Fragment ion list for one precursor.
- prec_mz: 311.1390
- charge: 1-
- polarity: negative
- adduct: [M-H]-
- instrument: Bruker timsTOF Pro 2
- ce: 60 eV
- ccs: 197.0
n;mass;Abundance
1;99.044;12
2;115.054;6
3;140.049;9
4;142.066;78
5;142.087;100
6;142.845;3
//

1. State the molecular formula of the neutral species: C18H20N2O3
2. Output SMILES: CC1CN(C(=O)c2c[nH]cc2-c2ccccc2)CC1(C)C(=O)O
